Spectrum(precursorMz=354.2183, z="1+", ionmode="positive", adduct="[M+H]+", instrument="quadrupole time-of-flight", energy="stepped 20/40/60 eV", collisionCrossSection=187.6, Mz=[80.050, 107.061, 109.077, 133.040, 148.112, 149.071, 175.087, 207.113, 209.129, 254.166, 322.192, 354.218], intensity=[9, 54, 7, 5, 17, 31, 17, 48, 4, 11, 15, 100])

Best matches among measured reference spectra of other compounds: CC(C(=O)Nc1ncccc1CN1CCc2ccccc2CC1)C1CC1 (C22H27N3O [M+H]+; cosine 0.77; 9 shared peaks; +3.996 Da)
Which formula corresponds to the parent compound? C21H27N3O2
Any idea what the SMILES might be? COC(C)CC(=O)Nc1ncccc1CN1CCc2ccccc2CC1
